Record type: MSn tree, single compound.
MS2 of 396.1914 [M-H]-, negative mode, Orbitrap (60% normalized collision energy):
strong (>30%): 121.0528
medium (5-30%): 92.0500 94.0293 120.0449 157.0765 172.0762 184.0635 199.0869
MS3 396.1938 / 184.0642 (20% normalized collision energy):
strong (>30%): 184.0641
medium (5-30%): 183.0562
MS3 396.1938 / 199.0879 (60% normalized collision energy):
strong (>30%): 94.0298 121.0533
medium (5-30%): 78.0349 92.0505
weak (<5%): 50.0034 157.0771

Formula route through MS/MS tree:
C22H26N3O4-, minus C11H18NO3 gives C11H8N2O-
C22H26N3O4-, minus C10H15NO3 gives C12H11N2O-
Question: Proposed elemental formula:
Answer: C22H27N3O4
Question: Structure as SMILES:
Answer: Cc1cc(Oc2ccncc2)ccc1NC(=O)NCC12CCC(CO)(CC1)OC2
